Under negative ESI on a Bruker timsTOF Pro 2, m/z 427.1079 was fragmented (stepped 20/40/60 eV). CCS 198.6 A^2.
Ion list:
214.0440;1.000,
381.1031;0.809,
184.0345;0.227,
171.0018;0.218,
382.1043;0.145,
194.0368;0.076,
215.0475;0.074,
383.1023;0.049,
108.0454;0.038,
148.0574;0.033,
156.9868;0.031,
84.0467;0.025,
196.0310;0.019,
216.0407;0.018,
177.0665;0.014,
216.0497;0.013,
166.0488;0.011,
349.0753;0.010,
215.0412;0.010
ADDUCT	[M+HCOO]-
FORMULA	C18H20ClFN2O4
SMILES	COCC(NC(=O)N1CCOC(c2ccc(F)c(Cl)c2)C1)c1ccco1
